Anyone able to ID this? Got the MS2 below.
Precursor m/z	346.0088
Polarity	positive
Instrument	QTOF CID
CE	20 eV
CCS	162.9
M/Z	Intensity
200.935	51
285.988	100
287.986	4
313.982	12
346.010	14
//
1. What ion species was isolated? [M+H]+
2. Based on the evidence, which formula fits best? C13H13BrFNO4
3. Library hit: methyl (2S,4R)-1-(5-bromo-2-fluorobenzoyl)-4-hydroxypyrrolidine-2-carboxylate
4. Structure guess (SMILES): COC(=O)C1CC(O)CN1C(=O)c1cc(Br)ccc1F
